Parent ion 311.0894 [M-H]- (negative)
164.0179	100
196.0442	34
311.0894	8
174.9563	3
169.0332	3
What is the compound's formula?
C14H20N2O2S2
What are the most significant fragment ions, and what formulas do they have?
196.0442 C9H10NO2S-; 169.0332 C8H9O2S-; 164.0179 C8H6NOS-
Structure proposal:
CCCCNC(=S)Nc1sc2c(c1C(=O)OC)CCC2
Instrument:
Orbitrap ID-X
Collision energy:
20% (normalized)
